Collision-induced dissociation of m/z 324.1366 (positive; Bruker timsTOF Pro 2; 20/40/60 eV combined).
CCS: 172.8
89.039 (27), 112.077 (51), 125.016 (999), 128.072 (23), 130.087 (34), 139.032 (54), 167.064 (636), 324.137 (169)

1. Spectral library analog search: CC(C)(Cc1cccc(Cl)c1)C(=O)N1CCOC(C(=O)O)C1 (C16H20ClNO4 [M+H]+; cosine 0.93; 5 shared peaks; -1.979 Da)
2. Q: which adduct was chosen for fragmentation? [M+H]+
3. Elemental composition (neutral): C17H22ClNO3
4. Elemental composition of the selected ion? C17H23ClNO3+
5. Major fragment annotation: 167.064 C10H12Cl+, 130.087 C6H12NO2+, 125.016 C7H6Cl+, 112.077 C6H10NO+
6. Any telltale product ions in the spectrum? 125.016 = chlorobenzyl
7. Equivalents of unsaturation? 7
8. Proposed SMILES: CC(C)(Cc1cccc(Cl)c1)C(=O)N1CCC(C(=O)O)CC1
9. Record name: 1-[3-(3-chlorophenyl)-2,2-dimethylpropanoyl]piperidine-4-carboxylic acid
